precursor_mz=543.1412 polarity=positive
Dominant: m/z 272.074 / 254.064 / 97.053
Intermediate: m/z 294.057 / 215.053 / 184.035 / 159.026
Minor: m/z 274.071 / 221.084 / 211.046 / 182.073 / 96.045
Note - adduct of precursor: [2M+H]+. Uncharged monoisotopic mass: 271.0667. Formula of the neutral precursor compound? C15H13NO2S. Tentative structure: Cc1cnc(CS(=O)c2ccc3ccccc3c2)o1. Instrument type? Bruker timsTOF Pro 2. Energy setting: 20/40/60 eV combined. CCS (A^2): 222.5.
